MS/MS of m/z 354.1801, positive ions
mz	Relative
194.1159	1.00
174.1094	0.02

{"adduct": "[M+H]+", "neutral_mass": "353.1715", "formula": "C18H22F3N3O", "fragments": "194.1159 C9H15F3N+", "name": "2-{[3,3-dimethyl-4-(trifluoromethyl)piperidin-1-yl]methyl}-3-methyl-3,4-dihydroquinazolin-4-one", "smiles": "Cn1c(CN2CCC(C(F)(F)F)C(C)(C)C2)nc2ccccc2c1=O", "instrument": "Bruker timsTOF Pro 2", "collision_energy": "40 eV", "ccs": "179.0"}
